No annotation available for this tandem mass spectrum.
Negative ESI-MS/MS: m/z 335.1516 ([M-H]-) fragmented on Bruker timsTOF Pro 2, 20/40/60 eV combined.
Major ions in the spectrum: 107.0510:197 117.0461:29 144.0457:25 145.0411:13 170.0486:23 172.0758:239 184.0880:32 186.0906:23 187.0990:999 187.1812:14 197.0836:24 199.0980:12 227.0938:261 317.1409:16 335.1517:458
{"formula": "C19H20N4O2", "smiles": "CCc1n[nH]c(-c2ccccc2NC(=O)COc2ccc(C)cc2)n1", "name": "N-[2-(3-ethyl-1H-1,2,4-triazol-5-yl)phenyl]-2-(4-methylphenoxy)acetamide"}
